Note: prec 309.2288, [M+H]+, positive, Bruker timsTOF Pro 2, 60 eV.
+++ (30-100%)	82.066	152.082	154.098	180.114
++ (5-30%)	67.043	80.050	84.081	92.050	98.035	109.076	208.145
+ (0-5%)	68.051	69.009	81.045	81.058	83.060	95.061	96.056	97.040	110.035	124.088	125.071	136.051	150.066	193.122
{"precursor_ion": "C16H29N4O2+", "fragments": "208.145 C11H18N3O+, 180.114 C9H14N3O+, 154.098 C7H12N3O+, 152.082 C7H10N3O+, 109.076 C6H9N2+, 98.035 C3H4N3O+, 82.066 C5H8N+, 80.050 C5H6N+", "diagnostic_ions": "84.081 = tetrahydropyridinium (piperidine type)", "formula": "C16H28N4O2", "rdbe": "5", "smiles": "CC1CN(C2CCN(c3noc(C(C)(C)C)n3)CC2)CCO1"}
